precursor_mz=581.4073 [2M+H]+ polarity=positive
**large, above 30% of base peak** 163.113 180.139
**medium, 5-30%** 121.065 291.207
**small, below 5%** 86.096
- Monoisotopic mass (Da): 290.1994
- What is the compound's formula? C17H26N2O2
- Precursor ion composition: C34H53N4O4+
- Which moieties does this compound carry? urea; benzene ring
- Please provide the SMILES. CCCOc1cccc(CCNC(=O)NC2CC(C)C2)c1
- State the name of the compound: 3-(3-methylcyclobutyl)-1-[2-(3-propoxyphenyl)ethyl]urea
- Instrument: Bruker timsTOF Pro 2
- CE: 40 eV
- CCS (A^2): 253.3
